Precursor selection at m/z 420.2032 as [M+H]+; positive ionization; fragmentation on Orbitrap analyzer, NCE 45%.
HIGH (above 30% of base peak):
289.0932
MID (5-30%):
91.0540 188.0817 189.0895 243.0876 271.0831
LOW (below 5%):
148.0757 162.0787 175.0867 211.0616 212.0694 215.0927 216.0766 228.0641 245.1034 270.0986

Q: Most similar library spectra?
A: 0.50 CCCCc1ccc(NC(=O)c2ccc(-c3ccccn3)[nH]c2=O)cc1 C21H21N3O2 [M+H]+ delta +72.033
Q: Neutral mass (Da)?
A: 419.1957
Q: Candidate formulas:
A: C23H25N5O3 (+0.4 ppm), C17H30ClF4N3O2 (-0.8 ppm), C16H31F2NO9 (-1.8 ppm), C20H32ClF2N3S (-3.4 ppm); 53 CHNOPSFCl formulas within 5 ppm
Q: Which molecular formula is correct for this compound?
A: C23H25N5O3
Q: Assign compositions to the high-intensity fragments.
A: 271.0831 C13H11N4O3+; 270.0986 C13H12N5O2+; 245.1034 C12H13N4O2+; 243.0876 C12H11N4O2+; 91.0540 C7H7+
Q: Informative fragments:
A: 91.0540 = benzyl/tropylium
Q: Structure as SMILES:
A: COc1ccc(N2CCn3c2nnc(C(=O)NC(C)CCc2ccccc2)c3=O)cc1
